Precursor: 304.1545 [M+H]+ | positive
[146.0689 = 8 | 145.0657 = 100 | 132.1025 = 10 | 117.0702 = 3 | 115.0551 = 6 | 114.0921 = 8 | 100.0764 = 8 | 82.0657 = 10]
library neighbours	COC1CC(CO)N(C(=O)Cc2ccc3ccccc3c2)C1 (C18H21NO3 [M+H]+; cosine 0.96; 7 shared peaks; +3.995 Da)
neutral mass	303.1471
candidate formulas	C17H21NO4 (+0.5 ppm), C12H21F4NO3 (+4.8 ppm), C7H23Cl2N9 (+6.2 ppm); 23 CHNOPSFCl formulas within 10 ppm
formula	C17H21NO4
precursor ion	C17H22NO4+
fragments	145.0657 C10H9O+; 132.1025 C6H14NO2+; 115.0551 C9H7+; 114.0921 C6H12NO+; 100.0764 C5H10NO+; 82.0657 C5H8N+
smiles	COC1CC(CO)N(C(=O)Cc2c(C)oc3ccccc23)C1
name	1-[(2S,4S)-2-(hydroxymethyl)-4-methoxypyrrolidin-1-yl]-2-(2-methyl-1-benzofuran-3-yl)ethan-1-one
instrument	Bruker timsTOF Pro 2
collision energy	40 eV
ccs	168.4
